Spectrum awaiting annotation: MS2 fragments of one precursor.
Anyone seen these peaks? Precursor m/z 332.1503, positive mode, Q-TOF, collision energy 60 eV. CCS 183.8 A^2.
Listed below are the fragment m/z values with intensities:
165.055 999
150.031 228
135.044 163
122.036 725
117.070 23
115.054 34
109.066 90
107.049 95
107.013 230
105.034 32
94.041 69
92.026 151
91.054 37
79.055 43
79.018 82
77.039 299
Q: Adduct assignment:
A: [M+H]+
Q: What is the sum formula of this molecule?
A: C18H21NO5
Q: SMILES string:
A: CCOc1ccc(NC(=O)c2ccc(OC)cc2OC)cc1CO
